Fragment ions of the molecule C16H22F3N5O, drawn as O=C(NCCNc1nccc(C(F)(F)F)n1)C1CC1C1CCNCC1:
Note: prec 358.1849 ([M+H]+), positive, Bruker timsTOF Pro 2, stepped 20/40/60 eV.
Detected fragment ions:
# ProductMz;Abund
358.186;100
152.108;57
190.059;36
108.081;10
84.044;9
340.175;9
96.081;8
95.086;7
166.123;6
207.086;6
329.158;6
110.097;5
98.060;4
81.070;4
82.065;4
124.077;4
